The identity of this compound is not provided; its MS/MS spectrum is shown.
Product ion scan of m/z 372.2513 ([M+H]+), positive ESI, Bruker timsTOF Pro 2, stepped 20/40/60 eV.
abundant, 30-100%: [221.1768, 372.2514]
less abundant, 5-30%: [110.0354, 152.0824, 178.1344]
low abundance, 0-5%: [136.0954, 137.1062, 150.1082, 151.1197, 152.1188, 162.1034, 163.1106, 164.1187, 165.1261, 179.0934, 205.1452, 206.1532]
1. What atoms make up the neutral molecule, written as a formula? C19H29N7O
2. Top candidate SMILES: C(C)(C)n1ncc(C(=O)N2CCN(c3cc(C)nc(C(C)C)n3)CC2)c1N
3. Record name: 4-{4-[6-methyl-2-(propan-2-yl)pyrimidin-4-yl]piperazine-1-carbonyl}-1-(propan-2-yl)-1H-pyrazol-5-amine
